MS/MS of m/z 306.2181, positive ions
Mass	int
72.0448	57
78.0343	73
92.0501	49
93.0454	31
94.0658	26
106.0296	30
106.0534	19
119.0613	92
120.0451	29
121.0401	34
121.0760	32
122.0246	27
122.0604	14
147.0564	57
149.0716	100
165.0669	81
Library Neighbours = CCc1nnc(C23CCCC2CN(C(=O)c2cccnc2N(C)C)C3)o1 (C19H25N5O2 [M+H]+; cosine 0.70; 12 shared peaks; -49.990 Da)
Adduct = [M+H]+
Formula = C17H27N3O2
Smiles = O=C(c1ccc(NCCOC2CCCCC2C)nc1)N(C)C
Instrument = Bruker timsTOF Pro 2
Collision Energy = 60 eV
Ccs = 179.5
